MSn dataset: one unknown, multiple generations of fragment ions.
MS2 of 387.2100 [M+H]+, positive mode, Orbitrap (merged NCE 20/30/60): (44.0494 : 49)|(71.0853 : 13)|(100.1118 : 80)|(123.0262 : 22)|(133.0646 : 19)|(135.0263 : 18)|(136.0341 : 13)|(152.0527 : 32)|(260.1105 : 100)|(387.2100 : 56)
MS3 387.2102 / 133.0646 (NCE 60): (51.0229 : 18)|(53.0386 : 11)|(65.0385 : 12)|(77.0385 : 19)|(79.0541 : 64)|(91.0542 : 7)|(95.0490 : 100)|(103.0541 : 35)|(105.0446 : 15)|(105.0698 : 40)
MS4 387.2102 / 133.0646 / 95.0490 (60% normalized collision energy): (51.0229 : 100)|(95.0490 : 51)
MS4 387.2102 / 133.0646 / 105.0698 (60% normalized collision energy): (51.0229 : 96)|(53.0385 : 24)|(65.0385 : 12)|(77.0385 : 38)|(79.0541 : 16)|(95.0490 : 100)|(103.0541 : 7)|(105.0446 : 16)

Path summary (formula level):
C22H31N2O2S+, minus C13H22N2OS gives C9H9O+, minus C3H2 gives C6H7O+
C22H31N2O2S+, minus C13H22N2OS gives C9H9O+, minus CO gives C8H9+
- Molecular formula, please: C22H30N2O2S
- What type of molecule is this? Carboxylic acids and derivatives / Amino acids, peptides, and analogues
- Inferred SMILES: CCC(C)CNCC(=O)N1CCc2sccc2C1COc1cccc(C)c1
- Molecule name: RU-SKI 43
